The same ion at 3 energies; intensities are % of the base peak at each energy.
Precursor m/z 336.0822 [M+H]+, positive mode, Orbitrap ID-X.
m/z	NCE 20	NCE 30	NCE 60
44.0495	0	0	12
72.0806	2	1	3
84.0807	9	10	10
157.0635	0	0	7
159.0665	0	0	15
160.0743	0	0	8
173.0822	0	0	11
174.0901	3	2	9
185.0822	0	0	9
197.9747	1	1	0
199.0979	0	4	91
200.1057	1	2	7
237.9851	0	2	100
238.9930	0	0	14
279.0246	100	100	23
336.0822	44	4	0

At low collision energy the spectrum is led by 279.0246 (C11H12BrN4+); at high energy, 237.9851 (C8H7BrN4+) takes over.
Which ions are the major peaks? 279.0246 C11H12BrN4+; 238.9930 C8H8BrN4+; 237.9851 C8H7BrN4+; 199.0979 C11H11N4+; 173.0822 C9H9N4+; 44.0495 C2H6N+. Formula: C14H18BrN5. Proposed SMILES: C1CN(c2ncnc3c2c(Br)cn3C2CC2)CCN1C.
